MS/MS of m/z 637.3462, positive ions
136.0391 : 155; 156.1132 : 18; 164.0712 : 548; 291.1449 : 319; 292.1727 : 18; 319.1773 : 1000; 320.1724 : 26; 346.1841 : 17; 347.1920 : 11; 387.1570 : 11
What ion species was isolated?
[2M+H]+
Which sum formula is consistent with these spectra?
C16H22N4O3
Fragment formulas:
319.1773 C16H23N4O3+; 291.1449 C14H19N4O3+; 164.0712 C9H10NO2+; 136.0391 C7H6NO2+
Structure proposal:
CCOc1nccc(C)c1C(=O)N1CCC2C(C1)NC(=O)N2C
Instrument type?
Bruker timsTOF Pro 2
CE:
40 eV
CCS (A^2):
244.6
